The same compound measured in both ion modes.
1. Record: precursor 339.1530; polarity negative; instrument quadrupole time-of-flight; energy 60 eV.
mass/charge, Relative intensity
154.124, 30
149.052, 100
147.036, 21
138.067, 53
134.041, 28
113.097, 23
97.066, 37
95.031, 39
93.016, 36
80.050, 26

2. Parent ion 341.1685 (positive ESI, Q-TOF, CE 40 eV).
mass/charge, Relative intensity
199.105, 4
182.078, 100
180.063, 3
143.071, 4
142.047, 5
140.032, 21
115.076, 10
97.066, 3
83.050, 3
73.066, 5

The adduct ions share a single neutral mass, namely 340.1603 from 339.1530 as [M-H]-; 340.1612 from 341.1685 as [M+H]+.
{"formula": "C17H22F2N2O3", "fragments": "from the [M+H]+ precursor, 182.078 C10H10F2N+, 142.047 C7H6F2N+, 140.032 C7H4F2N+, 115.076 C6H11O2+, 73.066 C4H9O+", "smiles": "CC(C)(CC(=O)O)CC(=O)NC1CCN(c2ccc(F)cc2F)C1"}
